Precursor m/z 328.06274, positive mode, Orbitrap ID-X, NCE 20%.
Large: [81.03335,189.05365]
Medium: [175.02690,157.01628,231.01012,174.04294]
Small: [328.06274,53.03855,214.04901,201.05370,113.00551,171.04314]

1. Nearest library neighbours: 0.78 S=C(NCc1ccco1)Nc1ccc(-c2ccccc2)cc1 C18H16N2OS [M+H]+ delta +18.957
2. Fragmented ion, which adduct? [M+H]+
3. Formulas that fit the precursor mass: C18H6FN5O (-0.5 ppm), C12H14ClN5O2S (-0.6 ppm), C9H18Cl2F3N3S (+1.2 ppm), C10H8ClF2N9 (-1.4 ppm), C11H12F3NO7 (-3.4 ppm); 43 CHNOPSFCl formulas within 5 ppm
4. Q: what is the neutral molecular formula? C12H14ClN5O2S
5. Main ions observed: 231.01012 C7H8ClN4OS+; 189.05365 C6H10ClN4O+; 174.04294 C6H9ClN3O+; 157.01628 C6H6ClN2O+; 81.03335 C5H5O+
6. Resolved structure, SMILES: Cc1c(Cl)c(C(=O)NNC(=S)NCc2ccco2)nn1C
